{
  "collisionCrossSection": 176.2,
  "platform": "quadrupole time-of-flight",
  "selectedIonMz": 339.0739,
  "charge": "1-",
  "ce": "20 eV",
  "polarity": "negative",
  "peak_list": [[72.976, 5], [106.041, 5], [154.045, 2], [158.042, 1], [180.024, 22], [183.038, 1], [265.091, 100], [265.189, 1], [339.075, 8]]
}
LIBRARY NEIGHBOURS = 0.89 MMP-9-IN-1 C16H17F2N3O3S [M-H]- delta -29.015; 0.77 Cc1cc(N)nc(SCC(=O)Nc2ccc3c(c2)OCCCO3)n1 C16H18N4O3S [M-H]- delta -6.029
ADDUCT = [M-H]-
NEUTRAL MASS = 340.0806
CANDIDATE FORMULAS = C14H20ClF2O3P (+1.5 ppm), C14H14F2N4O2S (+1.8 ppm), C16H17FO5S (+9.1 ppm), C19H14ClFN2O (+9.7 ppm); 101 CHNOPSFCl formulas within 10 ppm
FORMULA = C14H14F2N4O2S
NAME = 2-[(4-amino-6-methylpyrimidin-2-yl)sulfanyl]-N-[4-(difluoromethoxy)phenyl]acetamide
SMILES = c1cc(OC(F)F)ccc1NC(=O)CSc1nc(C)cc(N)n1
